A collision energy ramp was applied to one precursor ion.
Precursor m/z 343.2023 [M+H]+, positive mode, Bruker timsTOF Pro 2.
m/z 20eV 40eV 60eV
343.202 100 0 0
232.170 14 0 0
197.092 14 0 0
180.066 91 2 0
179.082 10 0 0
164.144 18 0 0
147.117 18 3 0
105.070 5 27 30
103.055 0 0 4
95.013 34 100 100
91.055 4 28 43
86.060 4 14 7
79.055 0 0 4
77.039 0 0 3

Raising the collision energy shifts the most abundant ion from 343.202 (C20H27N2O3+) to 95.013 (C5H3O2+).
1. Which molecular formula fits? C20H26N2O3
2. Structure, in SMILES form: CC(NC(=O)CCCNC(=O)c1ccco1)C(C)(C)c1ccccc1
